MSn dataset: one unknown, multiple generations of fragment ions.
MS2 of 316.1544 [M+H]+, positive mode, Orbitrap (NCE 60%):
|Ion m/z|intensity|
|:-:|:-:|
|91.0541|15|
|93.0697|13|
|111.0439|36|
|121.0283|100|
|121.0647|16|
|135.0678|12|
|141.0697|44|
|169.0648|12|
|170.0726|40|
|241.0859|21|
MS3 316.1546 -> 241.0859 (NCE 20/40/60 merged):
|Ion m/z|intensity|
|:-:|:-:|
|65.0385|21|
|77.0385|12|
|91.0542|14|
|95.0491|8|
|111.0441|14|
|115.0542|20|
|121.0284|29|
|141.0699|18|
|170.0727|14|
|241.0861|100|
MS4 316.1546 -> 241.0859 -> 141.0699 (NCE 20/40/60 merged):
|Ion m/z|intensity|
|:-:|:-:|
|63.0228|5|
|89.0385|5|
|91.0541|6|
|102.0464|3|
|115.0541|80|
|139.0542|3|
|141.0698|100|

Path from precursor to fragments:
C18H22NO4+ -(C3H9NO)-> C15H13O3+
Which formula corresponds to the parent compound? C18H21NO4
Inferred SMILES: COCCNC(=O)c1cccc(OCCOc2ccccc2)c1
